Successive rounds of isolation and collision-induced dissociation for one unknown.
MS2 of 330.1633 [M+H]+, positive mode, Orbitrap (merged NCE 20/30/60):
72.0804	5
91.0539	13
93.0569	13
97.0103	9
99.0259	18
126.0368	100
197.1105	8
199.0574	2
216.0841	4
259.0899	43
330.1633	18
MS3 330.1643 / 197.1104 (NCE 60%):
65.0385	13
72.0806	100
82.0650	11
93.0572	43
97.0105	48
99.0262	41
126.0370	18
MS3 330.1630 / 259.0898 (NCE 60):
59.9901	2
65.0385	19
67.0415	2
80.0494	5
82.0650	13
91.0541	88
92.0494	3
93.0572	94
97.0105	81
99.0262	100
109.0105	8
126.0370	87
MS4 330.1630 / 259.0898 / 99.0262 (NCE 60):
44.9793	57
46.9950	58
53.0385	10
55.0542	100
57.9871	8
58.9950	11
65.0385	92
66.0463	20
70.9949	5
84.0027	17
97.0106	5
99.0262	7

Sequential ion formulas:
C18H24N3OS+, minus C8H7NO gives C10H17N2S+
C18H24N3OS+, minus C4H9N gives C14H15N2OS+, minus C9H8N2O gives C5H7S+
1. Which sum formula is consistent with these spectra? C18H23N3OS
2. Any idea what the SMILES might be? O=C(NCc1ccccc1)NCC(c1ccsc1)N1CCCC1
